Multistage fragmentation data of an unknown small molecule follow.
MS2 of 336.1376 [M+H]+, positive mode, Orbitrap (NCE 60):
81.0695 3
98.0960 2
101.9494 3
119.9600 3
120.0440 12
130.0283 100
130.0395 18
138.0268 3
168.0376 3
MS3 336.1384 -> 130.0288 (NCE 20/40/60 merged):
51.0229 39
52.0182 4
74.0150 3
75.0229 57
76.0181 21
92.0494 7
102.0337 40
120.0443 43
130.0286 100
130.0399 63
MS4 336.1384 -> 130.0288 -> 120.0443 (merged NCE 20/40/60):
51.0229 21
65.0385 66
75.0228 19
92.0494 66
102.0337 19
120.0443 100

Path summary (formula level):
C16H22N3O3S+ -(C8H18N2O2S)-> C8H4NO+
1. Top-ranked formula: C16H21N3O3S
2. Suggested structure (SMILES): CCS(=O)(=O)N(C)C1CCN(C(=O)c2cccc(C#N)c2)CC1
